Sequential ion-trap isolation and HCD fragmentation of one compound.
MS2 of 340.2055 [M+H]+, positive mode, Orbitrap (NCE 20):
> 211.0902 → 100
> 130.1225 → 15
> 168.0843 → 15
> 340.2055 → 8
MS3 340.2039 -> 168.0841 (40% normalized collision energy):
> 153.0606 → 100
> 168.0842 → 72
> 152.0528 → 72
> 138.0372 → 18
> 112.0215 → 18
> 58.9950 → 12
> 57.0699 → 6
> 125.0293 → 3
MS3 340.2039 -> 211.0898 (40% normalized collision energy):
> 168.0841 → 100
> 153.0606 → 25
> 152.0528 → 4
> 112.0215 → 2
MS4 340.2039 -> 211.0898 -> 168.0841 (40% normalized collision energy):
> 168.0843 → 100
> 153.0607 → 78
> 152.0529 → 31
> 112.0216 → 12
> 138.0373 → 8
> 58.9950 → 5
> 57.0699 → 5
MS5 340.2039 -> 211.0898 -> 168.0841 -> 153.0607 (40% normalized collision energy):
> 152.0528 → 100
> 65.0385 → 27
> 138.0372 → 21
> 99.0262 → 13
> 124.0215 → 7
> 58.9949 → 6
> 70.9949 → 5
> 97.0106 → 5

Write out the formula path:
C17H30N3O2S+ -(C8H16N2O2)-> C9H14NS+
C17H30N3O2S+ -(C7H15NO)-> C10H15N2OS+ -(CHNO)-> C9H14NS+ -(CH3)-> C8H11NS+
Formula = C17H29N3O2S
Smiles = CC(NC(=O)N(C)CC1CCOCC1)c1nc(C(C)(C)C)cs1
